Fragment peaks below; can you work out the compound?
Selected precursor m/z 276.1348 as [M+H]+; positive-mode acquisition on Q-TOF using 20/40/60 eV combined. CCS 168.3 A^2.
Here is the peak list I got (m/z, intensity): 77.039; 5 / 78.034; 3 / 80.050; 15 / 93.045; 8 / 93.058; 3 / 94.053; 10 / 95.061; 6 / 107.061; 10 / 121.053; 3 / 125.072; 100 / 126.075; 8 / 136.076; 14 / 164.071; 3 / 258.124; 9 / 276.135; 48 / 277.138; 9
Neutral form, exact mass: 275.1270. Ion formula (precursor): C14H18N3O3+. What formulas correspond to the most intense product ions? 136.076 C8H10NO+; 125.072 C6H9N2O+; 80.050 C5H6N+. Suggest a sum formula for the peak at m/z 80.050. C5H6N+. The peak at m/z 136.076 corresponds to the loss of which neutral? C6H8N2O2. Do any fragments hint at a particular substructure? 77.039 = phenyl. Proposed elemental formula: C14H17N3O3. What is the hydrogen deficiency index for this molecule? 8. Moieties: amide, alcohol, methoxy, benzene ring, pyrazole. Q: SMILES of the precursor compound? COc1ccc(NC(=O)Cn2cc(CCO)cn2)cc1.
